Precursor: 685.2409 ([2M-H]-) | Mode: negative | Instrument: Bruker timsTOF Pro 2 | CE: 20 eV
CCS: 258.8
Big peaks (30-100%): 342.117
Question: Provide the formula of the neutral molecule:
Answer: C19H21NO3S
Question: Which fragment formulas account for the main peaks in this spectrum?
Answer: 342.117 C19H20NO3S-
Question: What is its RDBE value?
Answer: 10
